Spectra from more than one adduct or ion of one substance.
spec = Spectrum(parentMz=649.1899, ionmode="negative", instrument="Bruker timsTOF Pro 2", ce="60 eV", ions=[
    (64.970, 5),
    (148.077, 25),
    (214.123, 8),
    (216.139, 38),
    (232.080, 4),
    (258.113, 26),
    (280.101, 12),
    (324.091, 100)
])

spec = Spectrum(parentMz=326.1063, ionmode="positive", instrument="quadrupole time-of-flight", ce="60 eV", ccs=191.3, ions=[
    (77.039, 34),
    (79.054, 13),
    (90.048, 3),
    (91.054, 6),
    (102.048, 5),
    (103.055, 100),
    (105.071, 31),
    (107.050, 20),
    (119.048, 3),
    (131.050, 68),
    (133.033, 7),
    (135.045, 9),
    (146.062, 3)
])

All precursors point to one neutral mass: 325.0986 from 649.1899 as [2M-H]-, 325.0990 from 326.1063 as [M+H]+.
Question: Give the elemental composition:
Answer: C15H19NO5S
Question: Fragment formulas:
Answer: from the [M+H]+ precursor, 131.050 C9H7O+; 107.050 C7H7O+; 105.071 C8H9+; 103.055 C8H7+; 77.039 C6H5+
Question: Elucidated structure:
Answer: O=C(CCc1ccc(C(=O)O)cc1)NCC1CCS(=O)(=O)C1
Question: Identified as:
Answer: 4-(2-{[(1,1-dioxo-1lambda6-thiolan-3-yl)methyl]carbamoyl}ethyl)benzoic acid
